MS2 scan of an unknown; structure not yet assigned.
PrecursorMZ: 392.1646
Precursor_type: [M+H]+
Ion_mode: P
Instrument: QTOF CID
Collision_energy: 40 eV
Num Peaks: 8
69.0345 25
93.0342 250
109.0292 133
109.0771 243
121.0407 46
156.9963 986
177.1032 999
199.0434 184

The [M+H]+ assignment implies a neutral mass of 392.1646 - 1.0073 = 391.1573 Da.
105 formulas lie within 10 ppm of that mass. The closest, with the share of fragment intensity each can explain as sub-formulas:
C12H25N9O2S2 +0.2 ppm, 100%
C17H19F2N7O2 +1.3 ppm, 100%
C19H25N3O4S +1.9 ppm, 100%
Coverage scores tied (C19H25N3O4S, C12H25N9O2S2); formula set to C19H25N3O4S (+1.9 ppm, RDBE 9).
Reading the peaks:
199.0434 C9H11O3S+, loss of C10H15N3O
177.1032 C10H13N2O+, loss of C9H13NO3S
156.9963 C6H5O3S+, loss of C13H21N3O
109.0771 C6H9N2+, loss of C13H17NO4S
93.0342 C6H5O+, loss of C13H21N3O3S
Record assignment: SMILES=CC(C)Oc1ccc(S(=O)(=O)NC2(c3noc(C4CC4)n3)CCCC2)cc1; formula=C19H25N3O4S
